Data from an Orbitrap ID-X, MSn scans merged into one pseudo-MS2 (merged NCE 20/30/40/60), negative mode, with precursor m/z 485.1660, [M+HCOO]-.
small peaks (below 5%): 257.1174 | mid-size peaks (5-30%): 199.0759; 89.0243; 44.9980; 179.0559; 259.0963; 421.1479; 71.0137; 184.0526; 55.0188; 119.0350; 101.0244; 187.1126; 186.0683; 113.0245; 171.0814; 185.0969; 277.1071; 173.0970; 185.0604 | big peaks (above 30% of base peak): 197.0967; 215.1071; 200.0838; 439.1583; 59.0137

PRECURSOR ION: C22H29O12-
DIAGNOSTIC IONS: 59.0137 = acetate or sugar cross-ring ion
FORMULA: C21H28O10
RDBE: 8
CLASS: Organooxygen compounds / Carbohydrates and carbohydrate conjugates
GROUPS: lactone; ketone; alcohol; glycoside
SMILES: OC1C(OCC2=CC(=O)C3=C(C)CC(O)C4C(C)C(=O)OC4C23)OC(CO)C(O)C1O
NAME: Cichorioside B
